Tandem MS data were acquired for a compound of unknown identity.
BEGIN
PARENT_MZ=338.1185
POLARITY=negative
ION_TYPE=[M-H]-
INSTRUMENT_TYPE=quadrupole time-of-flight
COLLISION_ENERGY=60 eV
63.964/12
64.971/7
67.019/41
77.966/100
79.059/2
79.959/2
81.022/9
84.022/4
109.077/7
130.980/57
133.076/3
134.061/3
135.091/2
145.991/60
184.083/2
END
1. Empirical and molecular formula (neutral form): C15H21N3O4S
2. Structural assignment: Cc1nn(C)c(C)c1C1OCCC1CNS(=O)(=O)c1ccco1
3. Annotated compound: N-{[(2S,3R)-2-(1,3,5-trimethyl-1H-pyrazol-4-yl)oxolan-3-yl]methyl}furan-2-sulfonamide
